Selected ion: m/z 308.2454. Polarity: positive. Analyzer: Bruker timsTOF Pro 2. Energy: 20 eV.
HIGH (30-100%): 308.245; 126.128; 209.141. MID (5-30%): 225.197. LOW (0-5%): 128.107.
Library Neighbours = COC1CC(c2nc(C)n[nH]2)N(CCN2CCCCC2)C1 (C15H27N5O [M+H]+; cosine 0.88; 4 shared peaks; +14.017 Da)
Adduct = [M+H]+
Formula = C16H29N5O
Smiles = COC1CC(c2nc(C)n[nH]2)N(CCN2CCC(C)CC2)C1
